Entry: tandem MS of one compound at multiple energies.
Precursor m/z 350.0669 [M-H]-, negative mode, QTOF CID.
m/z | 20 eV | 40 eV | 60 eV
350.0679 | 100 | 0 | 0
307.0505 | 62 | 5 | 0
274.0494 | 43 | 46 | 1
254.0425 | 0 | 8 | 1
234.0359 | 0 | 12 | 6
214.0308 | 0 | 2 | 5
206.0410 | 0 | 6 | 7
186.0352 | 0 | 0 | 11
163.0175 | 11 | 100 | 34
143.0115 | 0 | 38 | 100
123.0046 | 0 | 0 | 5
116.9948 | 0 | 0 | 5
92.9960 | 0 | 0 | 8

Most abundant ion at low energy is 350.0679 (C15H8F4N5O-); at high energy it is 143.0115 (C7H2F3-).
Question: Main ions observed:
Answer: 163.0175 C7H3F4-; 143.0115 C7H2F3-
Question: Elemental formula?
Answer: C15H9F4N5O
Question: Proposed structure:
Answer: O=C(Nc1ccccc1-c1nn[nH]n1)c1cccc(C(F)(F)F)c1F
Question: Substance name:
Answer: 2-fluoro-N-[2-(2H-1,2,3,4-tetrazol-5-yl)phenyl]-3-(trifluoromethyl)benzamide
